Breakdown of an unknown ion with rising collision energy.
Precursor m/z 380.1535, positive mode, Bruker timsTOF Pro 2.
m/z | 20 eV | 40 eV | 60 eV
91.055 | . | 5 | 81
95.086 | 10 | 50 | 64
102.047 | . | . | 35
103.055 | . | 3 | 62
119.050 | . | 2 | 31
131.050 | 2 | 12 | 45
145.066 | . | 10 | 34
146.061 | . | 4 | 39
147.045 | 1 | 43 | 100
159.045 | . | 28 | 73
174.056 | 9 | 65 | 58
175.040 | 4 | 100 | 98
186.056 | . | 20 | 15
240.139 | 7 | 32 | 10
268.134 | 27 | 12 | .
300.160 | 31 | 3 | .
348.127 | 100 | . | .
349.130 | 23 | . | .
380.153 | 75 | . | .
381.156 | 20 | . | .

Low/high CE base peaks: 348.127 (C18H22NO4S+) / 147.045 (C9H7O2+).
1. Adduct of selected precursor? [M+H]+
2. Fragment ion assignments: 348.127 C18H22NO4S+; 300.160 C18H22NO3+; 268.134 C17H18NO2+; 240.139 C16H18NO+; 186.056 C11H8NO2+; 174.056 C10H8NO2+; 159.045 C10H7O2+; 147.045 C9H7O2+
3. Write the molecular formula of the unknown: C19H25NO5S
4. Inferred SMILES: COC1CCCCCC1NC(=O)c1oc2ccccc2c1CS(C)(=O)=O
5. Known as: 3-(methanesulfonylmethyl)-N-(2-methoxycycloheptyl)-1-benzofuran-2-carboxamide
